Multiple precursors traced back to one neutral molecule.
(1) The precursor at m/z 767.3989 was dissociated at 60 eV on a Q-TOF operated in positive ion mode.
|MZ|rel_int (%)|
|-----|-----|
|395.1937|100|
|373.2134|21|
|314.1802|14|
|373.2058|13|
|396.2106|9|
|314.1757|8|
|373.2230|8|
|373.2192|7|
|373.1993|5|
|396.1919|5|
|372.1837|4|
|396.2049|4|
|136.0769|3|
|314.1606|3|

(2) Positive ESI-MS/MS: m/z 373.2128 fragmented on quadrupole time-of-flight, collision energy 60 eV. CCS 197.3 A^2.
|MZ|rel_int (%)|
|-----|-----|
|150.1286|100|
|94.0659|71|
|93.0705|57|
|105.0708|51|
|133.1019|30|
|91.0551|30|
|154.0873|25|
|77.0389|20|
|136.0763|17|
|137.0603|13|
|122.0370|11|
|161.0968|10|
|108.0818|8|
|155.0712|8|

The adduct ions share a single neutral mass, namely 372.2048 from 767.3989 as [2M+Na]+, 372.2055 from 373.2128 as [M+H]+.
Question: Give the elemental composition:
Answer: C21H28N2O4
Question: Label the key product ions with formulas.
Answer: from the [M+H]+ precursor, 150.1286 C10H16N+, 133.1019 C10H13+, 94.0659 C6H8N+, 93.0705 C7H9+, 91.0551 C7H7+
Question: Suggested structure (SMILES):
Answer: COc1cc(NC(=O)C23CC4CC(CC(NC(C)=O)(C4)C2)C3)cc(OC)c1
